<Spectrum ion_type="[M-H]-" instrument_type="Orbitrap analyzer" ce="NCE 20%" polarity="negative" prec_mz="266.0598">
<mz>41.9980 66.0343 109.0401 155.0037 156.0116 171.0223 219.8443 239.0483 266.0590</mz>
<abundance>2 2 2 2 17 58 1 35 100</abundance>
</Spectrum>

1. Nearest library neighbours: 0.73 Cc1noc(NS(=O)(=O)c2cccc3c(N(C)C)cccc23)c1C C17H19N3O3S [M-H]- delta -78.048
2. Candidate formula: C11H13N3O3S
3. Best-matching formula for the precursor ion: C11H12N3O3S-
4. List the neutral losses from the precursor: CHN (hydrogen cyanide) to 239.0483
5. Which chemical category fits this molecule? Benzenesulfonamides
6. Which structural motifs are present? aniline nitrogen, sulfonamide, benzene ring
7. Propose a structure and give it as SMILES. Cc1noc(NS(=O)(=O)c2ccc(N)cc2)c1C
8. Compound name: sulfisoxazole
